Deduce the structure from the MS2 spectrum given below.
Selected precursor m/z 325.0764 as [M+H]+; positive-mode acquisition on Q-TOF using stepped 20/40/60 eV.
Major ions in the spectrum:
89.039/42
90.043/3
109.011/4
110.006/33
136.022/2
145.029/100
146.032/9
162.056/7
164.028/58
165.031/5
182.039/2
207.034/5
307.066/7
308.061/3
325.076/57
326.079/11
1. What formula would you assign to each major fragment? 164.028 C7H6N3S+, 145.029 C9H5O2+, 89.039 C7H5+
2. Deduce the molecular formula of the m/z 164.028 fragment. C7H6N3S+
3. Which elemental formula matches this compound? C16H12N4O2S
4. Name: N-{[3-(thiophen-2-yl)-1H-1,2,4-triazol-5-yl]methyl}-1-benzofuran-2-carboxamide
5. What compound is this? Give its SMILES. O=C(NCc1nc(-c2cccs2)n[nH]1)c1cc2ccccc2o1
